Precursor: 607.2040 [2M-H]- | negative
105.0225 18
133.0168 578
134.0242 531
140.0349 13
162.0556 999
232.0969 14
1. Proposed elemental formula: C15H16N2O5
2. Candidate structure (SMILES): CCOc1cc(C#N)ccc1OC1CCN(CC(=O)O)C1=O
3. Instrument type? Bruker timsTOF Pro 2
4. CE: 60 eV
5. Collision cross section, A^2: 236.0
